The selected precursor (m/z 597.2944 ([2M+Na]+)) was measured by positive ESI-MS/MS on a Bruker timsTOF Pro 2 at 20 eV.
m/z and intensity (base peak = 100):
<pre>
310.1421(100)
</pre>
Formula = C17H21NO3
Fragments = 310.1421 C17H21NNaO3+
